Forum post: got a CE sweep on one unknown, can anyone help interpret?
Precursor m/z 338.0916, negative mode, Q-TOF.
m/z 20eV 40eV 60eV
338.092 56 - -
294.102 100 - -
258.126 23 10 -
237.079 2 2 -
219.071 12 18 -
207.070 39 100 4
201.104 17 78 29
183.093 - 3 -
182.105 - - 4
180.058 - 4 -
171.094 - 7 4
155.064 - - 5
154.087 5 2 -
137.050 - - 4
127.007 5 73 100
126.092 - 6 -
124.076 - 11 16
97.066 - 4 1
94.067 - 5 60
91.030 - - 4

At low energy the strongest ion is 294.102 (C14H17ClN3O2-), but at high energy 127.007 (C5H4ClN2-) outgrows it.
State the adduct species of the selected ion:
[M-H]-
Note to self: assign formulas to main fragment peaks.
294.102 C14H17ClN3O2-, 258.126 C14H16N3O2-, 219.071 C12H12ClN2-, 207.070 C11H12ClN2-, 201.104 C12H13N2O-, 127.007 C5H4ClN2-, 124.076 C7H10NO-, 94.067 C6H8N-
MolecularFormula:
C15H18ClN3O4
Structure, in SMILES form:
CNC(=O)C12CCOCC1CN(c1ncc(C(=O)O)cc1Cl)C2
